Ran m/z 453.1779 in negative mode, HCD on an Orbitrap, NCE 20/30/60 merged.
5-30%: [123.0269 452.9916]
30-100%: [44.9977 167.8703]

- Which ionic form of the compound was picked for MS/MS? [M+HCOO]-
- Neutral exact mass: 408.1798
- Possible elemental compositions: C22H24N4O4 (-0.1 ppm), C18H29FO9 (+0.3 ppm), C20H26F2N4OS (+0.4 ppm), C10H27F2N8O5P (-3.2 ppm); 62 CHNOPSFCl formulas within 5 ppm
- From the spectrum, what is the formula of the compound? C22H24N4O4
- What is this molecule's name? 2-[3-(4-METHOXYPHENYL)-1,2,4-OXADIAZOL-5-YL]-N-[(3-METHOXYPHENYL)METHYL]PYRROLIDINE-1-CARBOXAMIDE
- Assigned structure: COc1ccc(-c2noc(C3CCCN3C(=O)NCc3cccc(OC)c3)n2)cc1
